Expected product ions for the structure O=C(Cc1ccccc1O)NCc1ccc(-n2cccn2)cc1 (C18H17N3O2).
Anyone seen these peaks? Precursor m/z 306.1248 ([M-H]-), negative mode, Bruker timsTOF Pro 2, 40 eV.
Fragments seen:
```text
105.035;2
106.043;5
107.051;100
133.030;26
```
